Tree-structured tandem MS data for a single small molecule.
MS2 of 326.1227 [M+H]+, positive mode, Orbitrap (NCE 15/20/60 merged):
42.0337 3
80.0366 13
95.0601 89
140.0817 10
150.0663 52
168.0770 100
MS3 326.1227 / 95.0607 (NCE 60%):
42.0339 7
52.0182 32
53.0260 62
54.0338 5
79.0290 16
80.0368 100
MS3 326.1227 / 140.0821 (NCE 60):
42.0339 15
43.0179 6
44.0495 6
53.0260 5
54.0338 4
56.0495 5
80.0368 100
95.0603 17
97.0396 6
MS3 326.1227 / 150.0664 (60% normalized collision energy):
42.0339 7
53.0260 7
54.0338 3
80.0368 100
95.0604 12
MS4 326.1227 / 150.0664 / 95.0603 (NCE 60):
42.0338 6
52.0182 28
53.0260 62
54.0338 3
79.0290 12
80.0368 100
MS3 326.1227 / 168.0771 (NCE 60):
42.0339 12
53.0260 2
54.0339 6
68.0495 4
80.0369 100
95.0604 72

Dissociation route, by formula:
C14H15F3N5O+, minus C9H8F3N3O gives C5H7N2+
C14H15F3N5O+, minus C7H7F3N2 gives C7H8N3O+, minus C2HNO gives C5H7N2+
Question: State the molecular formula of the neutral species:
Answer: C14H14F3N5O
Question: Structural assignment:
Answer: CN(C)c1cnc(C(=O)N(CC(F)(F)F)c2ccccn2)cn1
